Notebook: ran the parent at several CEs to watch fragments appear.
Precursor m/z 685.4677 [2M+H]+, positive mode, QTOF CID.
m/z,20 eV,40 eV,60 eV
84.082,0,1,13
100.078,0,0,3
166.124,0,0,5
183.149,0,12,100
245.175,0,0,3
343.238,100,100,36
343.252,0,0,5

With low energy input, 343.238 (C21H31N2O2+) is the prominent product ion; with high energy input, 183.149 (C10H19N2O+) is.
{"fragments": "343.238 C21H31N2O2+, 183.149 C10H19N2O+, 84.082 C5H10N+", "formula": "C21H30N2O2", "smiles": "CCc1ccc(CCC(=O)N2CCC(N3CCCCC3=O)CC2)cc1", "name": "1'-[3-(4-ethylphenyl)propanoyl]-[1,4'-bipiperidin]-2-one"}
